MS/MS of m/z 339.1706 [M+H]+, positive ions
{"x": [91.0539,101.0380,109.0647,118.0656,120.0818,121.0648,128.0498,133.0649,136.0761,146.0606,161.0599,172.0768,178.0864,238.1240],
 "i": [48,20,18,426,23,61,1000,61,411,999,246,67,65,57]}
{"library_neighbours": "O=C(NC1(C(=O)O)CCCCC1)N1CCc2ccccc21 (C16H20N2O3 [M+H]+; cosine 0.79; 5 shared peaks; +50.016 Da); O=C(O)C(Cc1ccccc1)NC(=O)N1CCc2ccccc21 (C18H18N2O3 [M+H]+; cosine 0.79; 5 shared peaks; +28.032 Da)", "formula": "C20H22N2O3", "rdbe": "11", "smiles": "N1(C(=O)CC(NC(C)=O)c2ccc(OC)cc2)CCc2ccccc21", "instrument": "Bruker timsTOF Pro 2", "collision_energy": "40 eV", "ccs": "185.6"}
